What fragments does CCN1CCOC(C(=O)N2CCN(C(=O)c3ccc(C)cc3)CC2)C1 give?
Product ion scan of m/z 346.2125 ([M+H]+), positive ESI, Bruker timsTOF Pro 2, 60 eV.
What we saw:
# major [> 30 %]
84.0815 [C5H10N+],91.0550 [C7H7+],114.0918 [C6H12NO+],119.0499 [C8H7O+]
# moderate [5–30 %]
86.0973 [C5H12N+]
# minor [≤ 5 %]
65.0396 [C5H5+],85.0531 [C4H7NO+],86.0605 [C4H8NO+]
